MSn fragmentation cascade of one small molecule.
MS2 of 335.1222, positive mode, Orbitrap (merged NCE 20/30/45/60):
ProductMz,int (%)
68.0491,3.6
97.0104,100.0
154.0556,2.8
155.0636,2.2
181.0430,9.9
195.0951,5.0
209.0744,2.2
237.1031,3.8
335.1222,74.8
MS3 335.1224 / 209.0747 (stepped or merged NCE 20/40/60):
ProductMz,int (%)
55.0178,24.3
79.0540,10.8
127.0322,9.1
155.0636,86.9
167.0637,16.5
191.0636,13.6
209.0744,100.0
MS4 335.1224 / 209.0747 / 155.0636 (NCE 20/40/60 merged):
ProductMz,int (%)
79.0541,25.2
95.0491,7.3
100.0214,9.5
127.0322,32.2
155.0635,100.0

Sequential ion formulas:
C17H20FN2O2S+, minus C7H7FO gives C10H13N2OS+, minus C3H2O gives C7H11N2S+
ADDUCT	[M+H]+
FORMULA	C17H19FN2O2S
SMILES	O=C(COc1ccc(F)cc1)NC1CCN(Cc2ccsc2)C1
